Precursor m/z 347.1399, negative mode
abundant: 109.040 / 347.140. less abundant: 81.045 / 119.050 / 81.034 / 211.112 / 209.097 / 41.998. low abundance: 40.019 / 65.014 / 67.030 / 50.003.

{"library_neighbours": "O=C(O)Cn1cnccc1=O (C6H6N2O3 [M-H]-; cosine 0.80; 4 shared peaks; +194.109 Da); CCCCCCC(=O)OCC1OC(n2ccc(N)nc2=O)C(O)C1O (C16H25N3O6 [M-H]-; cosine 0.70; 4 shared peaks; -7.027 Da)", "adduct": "[M-H]-", "neutral_mass": "348.1474", "candidate_formulas": "C13H21F5N2O3 (-0.2 ppm), C21H20N2O3 (-0.6 ppm), C10H25FN4O6S (-2.0 ppm), C15H25ClF4O2 (-2.1 ppm), C14H20N8OS (-2.6 ppm); 31 CHNOPSFCl formulas within 5 ppm", "formula": "C21H20N2O3", "fragments": "119.050 C8H7O-; 109.040 C5H5N2O-; 81.045 C4H5N2-", "rdbe": "13", "smiles": "Cc1ccc(C(O)(C(=O)NN=Cc2ccco2)c2ccc(C)cc2)cc1", "name": "N'-(2-furylmethylene)-2-hydroxy-2,2-bis(4-methylphenyl)acetohydrazide", "instrument": "Orbitrap ID-X, MSn scans merged into one pseudo-MS2", "collision_energy": "stepped or merged NCE 20/30/40/60"}
